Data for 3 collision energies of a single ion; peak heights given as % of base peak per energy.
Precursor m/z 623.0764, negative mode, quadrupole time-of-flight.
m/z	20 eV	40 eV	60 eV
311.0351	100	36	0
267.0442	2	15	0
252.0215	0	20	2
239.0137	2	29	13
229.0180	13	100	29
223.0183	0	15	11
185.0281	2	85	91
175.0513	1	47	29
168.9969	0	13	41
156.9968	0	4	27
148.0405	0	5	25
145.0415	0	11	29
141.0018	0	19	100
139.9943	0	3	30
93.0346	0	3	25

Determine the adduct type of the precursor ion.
[2M-H]-
Note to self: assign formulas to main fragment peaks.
267.0442 C11H11N2O4S-, 229.0180 C9H9O5S-, 223.0183 C9H7N2O3S-, 185.0281 C8H9O3S-, 168.9969 C7H5O3S-, 156.9968 C6H5O3S-, 141.0018 C6H5O2S-, 93.0346 C6H5O-
Based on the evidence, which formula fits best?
C12H12N2O6S
Structure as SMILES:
CCOc1ccc(S(=O)(=O)Nc2cnoc2)cc1C(=O)O
